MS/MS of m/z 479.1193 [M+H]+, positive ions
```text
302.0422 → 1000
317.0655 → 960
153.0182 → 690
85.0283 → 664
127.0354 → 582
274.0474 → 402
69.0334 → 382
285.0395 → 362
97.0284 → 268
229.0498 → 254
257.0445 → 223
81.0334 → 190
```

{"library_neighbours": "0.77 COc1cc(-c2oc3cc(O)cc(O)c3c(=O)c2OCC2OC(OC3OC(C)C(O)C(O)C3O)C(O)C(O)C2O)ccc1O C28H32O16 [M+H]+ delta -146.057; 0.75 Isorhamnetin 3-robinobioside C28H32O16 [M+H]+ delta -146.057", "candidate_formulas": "C15H28ClN2O11P (+0.2 ppm), C22H22O12 (+1.9 ppm), C13H27N4O11PS (-3.0 ppm); 217 CHNOPSFCl formulas within 5 ppm", "formula": "C22H22O12", "class": "Flavonoid glycosides", "np_class": "Shikimates and Phenylpropanoids > Flavonoids", "smiles": "COc1cc(-c2oc3cc(O)cc(O)c3c(=O)c2OC2OC(CO)C(O)C(O)C2O)ccc1O", "name": "isorhamnetin-3-O-glucoside", "reported_from": "Ginkgo biloba, Brassica rapa, Anthyllis onobrychoides, Warburgia stuhlmannii, among others", "instrument": "Orbitrap ID-X", "collision_energy": "NCE 60"}
